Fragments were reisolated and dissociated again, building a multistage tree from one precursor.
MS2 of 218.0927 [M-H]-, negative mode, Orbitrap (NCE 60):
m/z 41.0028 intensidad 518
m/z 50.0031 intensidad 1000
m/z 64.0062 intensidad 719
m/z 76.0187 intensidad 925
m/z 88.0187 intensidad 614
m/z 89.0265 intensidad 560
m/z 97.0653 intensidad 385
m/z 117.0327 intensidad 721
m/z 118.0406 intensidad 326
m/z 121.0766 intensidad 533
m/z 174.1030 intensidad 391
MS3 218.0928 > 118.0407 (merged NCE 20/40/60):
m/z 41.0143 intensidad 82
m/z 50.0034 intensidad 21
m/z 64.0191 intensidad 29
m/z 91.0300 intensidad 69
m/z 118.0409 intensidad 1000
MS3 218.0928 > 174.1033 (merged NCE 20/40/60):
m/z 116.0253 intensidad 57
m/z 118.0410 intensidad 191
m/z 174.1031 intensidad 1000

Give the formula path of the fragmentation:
C11H12N3O2- -(C5H8O2)-> C6H4N3-
C11H12N3O2- -(CO2)-> C10H12N3-
Which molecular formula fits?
C11H13N3O2
Known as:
1-(butan-2-yl)-1H-pyrazolo[3,4-b]pyridine-5-carboxylic acid
Propose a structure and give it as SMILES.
CCC(C)n1ncc2cc(C(=O)O)cnc21
